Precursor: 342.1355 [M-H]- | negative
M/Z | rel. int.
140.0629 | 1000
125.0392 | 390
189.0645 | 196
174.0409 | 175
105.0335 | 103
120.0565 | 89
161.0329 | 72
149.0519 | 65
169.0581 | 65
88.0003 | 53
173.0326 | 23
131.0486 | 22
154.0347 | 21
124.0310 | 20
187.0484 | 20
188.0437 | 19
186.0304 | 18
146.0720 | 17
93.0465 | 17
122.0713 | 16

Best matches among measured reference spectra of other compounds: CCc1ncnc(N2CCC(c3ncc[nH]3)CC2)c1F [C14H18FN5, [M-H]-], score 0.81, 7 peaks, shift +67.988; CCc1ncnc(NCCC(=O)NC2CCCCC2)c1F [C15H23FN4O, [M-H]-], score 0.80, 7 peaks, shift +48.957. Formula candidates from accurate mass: C15H17F4N5 (+2.2 ppm), C11H25N3O7S (+4.2 ppm), C10H20F3N7OS (+7.5 ppm); 51 CHNOPSFCl formulas within 10 ppm. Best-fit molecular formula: C15H17F4N5. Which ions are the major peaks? 189.0645 C8H8F3N2-, 161.0329 C6H4F3N2-, 140.0629 C6H7FN3-, 120.0565 C6H6N3-, 105.0335 C5H3N3-. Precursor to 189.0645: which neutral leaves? C7H8FN3. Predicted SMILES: CCc1ncnc(N2CCC(c3ncc(C(F)(F)F)[nH]3)CC2)c1F. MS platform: Bruker timsTOF Pro 2. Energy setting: 60 eV. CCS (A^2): 179.3.
